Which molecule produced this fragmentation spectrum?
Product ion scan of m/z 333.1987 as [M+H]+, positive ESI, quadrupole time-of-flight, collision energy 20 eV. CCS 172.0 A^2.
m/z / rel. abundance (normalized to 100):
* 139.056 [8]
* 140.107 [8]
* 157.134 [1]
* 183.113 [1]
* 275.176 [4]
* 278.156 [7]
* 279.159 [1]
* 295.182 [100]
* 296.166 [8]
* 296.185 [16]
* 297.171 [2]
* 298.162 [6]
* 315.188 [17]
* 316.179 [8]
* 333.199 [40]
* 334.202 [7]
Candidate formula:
C16H26F2N2O3
Substructure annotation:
amide; alcohol
What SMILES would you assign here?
NC(=O)CC1CCCN(C(=O)C(F)(F)C2(O)CCCCC2)CC1
